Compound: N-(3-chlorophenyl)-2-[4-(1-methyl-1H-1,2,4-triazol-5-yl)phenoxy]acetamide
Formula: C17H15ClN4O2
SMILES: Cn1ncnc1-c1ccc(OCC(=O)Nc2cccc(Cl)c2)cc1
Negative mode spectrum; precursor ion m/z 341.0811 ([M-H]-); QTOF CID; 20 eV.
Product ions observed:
strong (>30%): 341.082 [C17H14ClN4O2-] 283.076 [C15H12ClN4-] 174.067 [C9H8N3O-]
medium (5-30%): 126.995
